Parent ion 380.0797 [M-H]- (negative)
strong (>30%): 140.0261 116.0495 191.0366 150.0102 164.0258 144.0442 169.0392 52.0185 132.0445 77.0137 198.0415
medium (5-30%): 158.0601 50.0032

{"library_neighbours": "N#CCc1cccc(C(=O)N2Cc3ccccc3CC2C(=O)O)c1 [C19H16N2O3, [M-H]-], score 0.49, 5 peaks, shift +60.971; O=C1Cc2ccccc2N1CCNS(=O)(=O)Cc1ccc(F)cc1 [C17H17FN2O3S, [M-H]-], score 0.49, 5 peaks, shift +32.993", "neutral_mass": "381.0880", "formula": "C20H16ClN3O3", "fragments": "198.0415 C11H6N2O2-; 191.0366 C10H8ClN2-; 158.0601 C10H8NO-; 150.0102 C8H5ClN-; 144.0442 C9H6NO-; 132.0445 C8H6NO-; 116.0495 C8H6N-; 52.0185 C3H2N-", "rdbe": "14", "smiles": "CC(=O)C1=NN(c2cccc(Cl)c2C)C2C(=O)N(c3ccccc3)C(=O)C12", "instrument": "Orbitrap ID-X", "collision_energy": "NCE 60"}
